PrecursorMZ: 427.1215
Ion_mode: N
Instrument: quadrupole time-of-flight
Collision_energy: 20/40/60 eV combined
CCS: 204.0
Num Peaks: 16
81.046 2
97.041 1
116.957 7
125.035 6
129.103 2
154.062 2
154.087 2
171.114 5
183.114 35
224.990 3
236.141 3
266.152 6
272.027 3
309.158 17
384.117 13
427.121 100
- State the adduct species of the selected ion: [M-H]-
- What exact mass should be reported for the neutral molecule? 428.1285
- Which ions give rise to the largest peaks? 384.117 C17H23ClN3O3S-; 309.158 C14H21N4O4-; 266.152 C13H20N3O3-; 224.990 C9H6ClN2OS-; 183.114 C9H15N2O2-; 171.114 C8H15N2O2-; 125.035 C5H5N2O2-; 116.957 C4H2ClS-
- Identify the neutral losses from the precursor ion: CHNO (isocyanic acid) to 384.117
- Candidate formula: C18H25ClN4O4S
- Note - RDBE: 8
- Which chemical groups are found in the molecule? amide, thiophene, aryl chloride
- What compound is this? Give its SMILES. CC(=O)NC(C(=O)N1CC(CNC(=O)c2cc(Cl)cs2)(C(N)=O)C1)C(C)(C)C
- Chemical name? 3-{[(4-chlorothiophen-2-yl)formamido]methyl}-1-[(2R)-2-acetamido-3,3-dimethylbutanoyl]azetidine-3-carboxamide
